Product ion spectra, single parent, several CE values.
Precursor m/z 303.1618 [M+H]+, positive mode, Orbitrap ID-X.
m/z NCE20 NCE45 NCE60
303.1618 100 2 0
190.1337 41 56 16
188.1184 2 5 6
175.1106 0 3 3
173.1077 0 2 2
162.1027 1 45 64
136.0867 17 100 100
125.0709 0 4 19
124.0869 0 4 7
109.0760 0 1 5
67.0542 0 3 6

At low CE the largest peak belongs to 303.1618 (C16H20FN4O+); by high CE, 136.0867 (C7H10N3+) is largest.
fragments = 190.1337 C11H16N3+, 162.1027 C9H12N3+, 136.0867 C7H10N3+
formula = C16H19FN4O
smiles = Cc1cc(C)nc(N2CCC(COc3ccc(F)cn3)C2)n1
